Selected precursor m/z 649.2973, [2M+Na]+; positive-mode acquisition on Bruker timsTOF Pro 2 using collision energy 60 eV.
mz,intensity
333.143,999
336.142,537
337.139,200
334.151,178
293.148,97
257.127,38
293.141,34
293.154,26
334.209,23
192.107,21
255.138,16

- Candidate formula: C16H19N5O2
- Resolved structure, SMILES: COc1ccc(-c2nnc(CNC(C)Cn3cccn3)o2)cc1
